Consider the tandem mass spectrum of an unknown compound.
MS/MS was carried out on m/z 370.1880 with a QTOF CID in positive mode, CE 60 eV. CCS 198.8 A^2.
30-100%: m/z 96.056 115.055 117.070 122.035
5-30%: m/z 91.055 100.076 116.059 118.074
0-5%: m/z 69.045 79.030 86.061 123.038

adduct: [M+H]+
neutral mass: 369.1801
precursor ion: C19H24N5O3+
fragments: 117.070 C9H9+; 115.055 C9H7+; 96.056 C4H6N3+
diagnostic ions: 100.076 = methylene-morpholinium; 91.055 = benzyl/tropylium
formula: C19H23N5O3
rdbe: 11
groups: amide, urea, benzene ring, morpholine, pyrazole
smiles: O=C(Nc1ccn(CC(=O)N2CCOCC2)n1)NC1Cc2ccccc2C1
